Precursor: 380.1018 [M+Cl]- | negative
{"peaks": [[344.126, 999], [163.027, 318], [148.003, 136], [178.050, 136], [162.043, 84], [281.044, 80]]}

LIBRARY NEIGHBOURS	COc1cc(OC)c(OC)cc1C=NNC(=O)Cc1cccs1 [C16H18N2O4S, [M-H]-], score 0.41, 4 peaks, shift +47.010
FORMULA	C17H19N3O5
FRAGMENTS	344.126 C17H18N3O5-; 178.050 C9H8NO3-
SMILES	COc1cc(OC)c(OC)cc1C=NNC(=O)c1ccc(=O)n(C)c1
INSTRUMENT	Orbitrap ID-X
COLLISION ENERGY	stepped or merged NCE 15/20/60
